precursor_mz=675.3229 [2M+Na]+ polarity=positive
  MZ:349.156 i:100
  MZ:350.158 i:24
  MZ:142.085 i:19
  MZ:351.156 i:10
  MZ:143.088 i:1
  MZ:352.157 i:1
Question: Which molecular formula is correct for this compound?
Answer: C16H26N2O3S
Question: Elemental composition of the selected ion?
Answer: C32H52N4NaO6S2+
Question: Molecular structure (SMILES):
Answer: COCC(O)CN(C)C(=O)NC(c1cccs1)C1CCCC1
Question: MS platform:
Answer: Bruker timsTOF Pro 2
Question: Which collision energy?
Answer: stepped 20/40/60 eV
Question: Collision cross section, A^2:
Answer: 253.7
